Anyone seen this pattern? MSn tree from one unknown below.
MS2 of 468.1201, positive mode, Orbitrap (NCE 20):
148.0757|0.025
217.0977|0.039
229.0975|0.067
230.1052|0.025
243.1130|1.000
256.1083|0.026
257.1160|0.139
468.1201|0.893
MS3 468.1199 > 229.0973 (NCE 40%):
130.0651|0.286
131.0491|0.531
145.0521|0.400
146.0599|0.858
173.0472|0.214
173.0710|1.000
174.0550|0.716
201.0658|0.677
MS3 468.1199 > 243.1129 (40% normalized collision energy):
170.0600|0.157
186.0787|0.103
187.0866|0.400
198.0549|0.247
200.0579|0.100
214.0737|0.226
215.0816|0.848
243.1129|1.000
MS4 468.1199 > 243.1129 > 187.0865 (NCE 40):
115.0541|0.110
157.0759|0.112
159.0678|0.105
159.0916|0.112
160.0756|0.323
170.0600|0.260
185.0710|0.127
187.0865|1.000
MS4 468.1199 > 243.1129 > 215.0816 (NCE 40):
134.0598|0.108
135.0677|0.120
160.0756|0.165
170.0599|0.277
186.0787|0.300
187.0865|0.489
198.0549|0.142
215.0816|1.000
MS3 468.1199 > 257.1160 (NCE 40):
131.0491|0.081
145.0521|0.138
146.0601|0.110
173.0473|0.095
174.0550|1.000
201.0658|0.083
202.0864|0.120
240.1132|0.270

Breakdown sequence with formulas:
C21H21F3N3O4S+ -(C8H8F3NO2S)-> C13H13N2O2+
C21H21F3N3O4S+ -(C7H6F3NO2S)-> C14H15N2O2+ -(C3H4O)-> C11H11N2O+
C21H21F3N3O4S+ -(C7H6F3NO2S)-> C14H15N2O2+ -(C2H4)-> C12H11N2O2+
Give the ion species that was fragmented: [M+H]+
State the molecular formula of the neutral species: C21H20F3N3O4S
Structural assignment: CCOc1ccc(-c2ccc(=O)n(CCNS(=O)(=O)c3ccccc3C(F)(F)F)n2)cc1
